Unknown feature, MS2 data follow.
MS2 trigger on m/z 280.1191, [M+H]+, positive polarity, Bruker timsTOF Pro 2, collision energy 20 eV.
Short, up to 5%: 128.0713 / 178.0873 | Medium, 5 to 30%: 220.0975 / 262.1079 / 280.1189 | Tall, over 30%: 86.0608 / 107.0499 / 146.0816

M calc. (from [M+H]+): 280.1191 - 1.0073 = 279.1118 Da
20 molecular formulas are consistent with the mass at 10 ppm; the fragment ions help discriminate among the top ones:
C11H18FNO6 0.0 ppm, 80%
C14H17NO5 +4.1 ppm, 100%
C9H18ClN5O3 +7.2 ppm, 81%
C8H18N5O4P +7.8 ppm, 100%
C9H15F2N5O3 -8.9 ppm, 95%
Tie-break: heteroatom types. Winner C14H17NO5 (+4.1 ppm, RDBE 7); runner-up C8H18N5O4P needs more element kinds.
So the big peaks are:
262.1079 C14H16NO4+, loss of water (H2O)
220.0975 C12H14NO3+, loss of acetic acid (C2H4O2)
146.0816 C6H12NO3+, loss of C8H6O2
128.0713 C6H10NO2+, loss of C8H8O3
107.0499 C7H7O+, loss of C7H11NO4; hydroxybenzyl
86.0608 C4H8NO+, loss of C10H10O4
Fragment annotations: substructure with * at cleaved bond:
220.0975 *C1COCCN1C(=O)Cc1ccc(O)cc1
146.0816 *N1CCOCC1CC(=O)O
107.0499 *Cc1ccc(O)cc1
86.0608 *C1COCCN1*
Compound: 2-{4-[2-(4-hydroxyphenyl)acetyl]morpholin-3-yl}acetic acid. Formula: C14H17NO5. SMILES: O=C(O)CC1COCCN1C(=O)Cc1ccc(O)cc1.
Stereochemistry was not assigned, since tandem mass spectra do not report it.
